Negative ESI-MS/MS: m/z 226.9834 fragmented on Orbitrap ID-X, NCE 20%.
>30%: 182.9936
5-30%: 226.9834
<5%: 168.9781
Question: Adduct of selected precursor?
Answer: [M-H]-
Question: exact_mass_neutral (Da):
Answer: 227.9913
Question: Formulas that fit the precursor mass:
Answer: C11H7Cl2F (-0.9 ppm), C5H4F3N2O3P (-2.1 ppm), C8H3F2N2O2P (+2.9 ppm), C6H4ClF3N2O2 (-2.9 ppm); 9 CHNOPSFCl formulas within 5 ppm
Question: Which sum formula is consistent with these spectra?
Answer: C6H4ClF3N2O2
Question: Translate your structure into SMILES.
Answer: O=C(O)Cn1cc(Cl)c(C(F)(F)F)n1
